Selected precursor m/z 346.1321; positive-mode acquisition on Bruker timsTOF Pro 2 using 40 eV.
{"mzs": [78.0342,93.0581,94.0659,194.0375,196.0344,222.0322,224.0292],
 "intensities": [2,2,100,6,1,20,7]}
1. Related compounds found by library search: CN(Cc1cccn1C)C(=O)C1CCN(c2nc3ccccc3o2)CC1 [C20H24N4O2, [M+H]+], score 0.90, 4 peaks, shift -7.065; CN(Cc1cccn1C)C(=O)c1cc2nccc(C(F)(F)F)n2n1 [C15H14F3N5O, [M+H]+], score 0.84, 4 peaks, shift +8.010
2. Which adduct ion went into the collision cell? [M+H]+
3. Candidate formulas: C18H20ClN3O2 (+1.2 ppm), C11H16F5N5O2 (+7.0 ppm), C19H23NOS2 (+7.9 ppm); 64 CHNOPSFCl formulas within 10 ppm
4. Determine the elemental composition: C18H20ClN3O2
5. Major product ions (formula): 222.0322 C11H9ClNO2+, 194.0375 C10H9ClNO+, 94.0659 C6H8N+
6. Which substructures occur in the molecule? amide, lactam, benzene ring, aryl chloride
7. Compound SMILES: CN(Cc1cccn1C)C(=O)c1cc(N2CCCC2=O)ccc1Cl
8. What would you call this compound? 2-chloro-N-methyl-N-[(1-methyl-1H-pyrrol-2-yl)methyl]-5-(2-oxopyrrolidin-1-yl)benzamide
